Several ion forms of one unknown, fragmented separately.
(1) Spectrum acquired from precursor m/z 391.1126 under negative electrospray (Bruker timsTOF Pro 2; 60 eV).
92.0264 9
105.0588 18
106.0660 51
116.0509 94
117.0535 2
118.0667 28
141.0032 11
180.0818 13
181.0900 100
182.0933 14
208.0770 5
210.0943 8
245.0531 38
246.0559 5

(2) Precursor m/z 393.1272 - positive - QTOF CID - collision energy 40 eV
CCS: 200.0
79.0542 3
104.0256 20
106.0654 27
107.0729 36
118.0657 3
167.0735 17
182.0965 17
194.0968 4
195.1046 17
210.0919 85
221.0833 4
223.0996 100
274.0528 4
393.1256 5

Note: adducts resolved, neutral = 392.1199 from 391.1126 as [M-H]-, 392.1199 from 393.1272 as [M+H]+.
FORMULA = C22H20N2O3S
FRAGMENTS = from the [M-H]- precursor, 245.0531 C13H11NO2S-; 118.0667 C8H8N-; 116.0509 C8H6N-; 106.0660 C7H8N-; 105.0588 C7H7N-
SMILES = c1cc(C(=O)N2CCc3ccccc32)ccc1S(=O)(=O)Nc1ccc(C)cc1
